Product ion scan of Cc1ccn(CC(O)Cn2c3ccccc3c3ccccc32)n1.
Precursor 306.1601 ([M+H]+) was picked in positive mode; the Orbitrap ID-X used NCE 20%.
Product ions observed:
mz,intensity
139.086,74
180.081,14
206.096,10
224.107,5
288.150,35
306.160,100
